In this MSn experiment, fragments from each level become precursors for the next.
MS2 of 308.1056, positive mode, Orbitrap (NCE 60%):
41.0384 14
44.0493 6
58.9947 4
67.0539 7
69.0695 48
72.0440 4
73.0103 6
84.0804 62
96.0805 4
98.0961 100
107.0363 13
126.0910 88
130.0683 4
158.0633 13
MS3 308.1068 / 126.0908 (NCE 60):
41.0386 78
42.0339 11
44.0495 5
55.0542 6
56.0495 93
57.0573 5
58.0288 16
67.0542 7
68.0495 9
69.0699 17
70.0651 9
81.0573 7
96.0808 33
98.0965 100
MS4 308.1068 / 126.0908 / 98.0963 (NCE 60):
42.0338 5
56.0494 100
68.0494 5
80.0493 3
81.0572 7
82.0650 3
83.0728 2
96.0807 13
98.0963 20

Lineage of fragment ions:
C14H18N3O3S+, minus C7H6N2O2S gives C7H12NO+, minus CO gives C6H12N+
1. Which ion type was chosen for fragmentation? [M+H]+
2. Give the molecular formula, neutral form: C14H17N3O3S
3. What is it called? 1-methyl-3-({[5-(2-methylfuran-3-yl)-1,3,4-oxadiazol-2-yl]sulfanyl}methyl)piperidin-2-one
4. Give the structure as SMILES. c1(-c2nnc(SCC3CCCN(C)C3=O)o2)ccoc1C
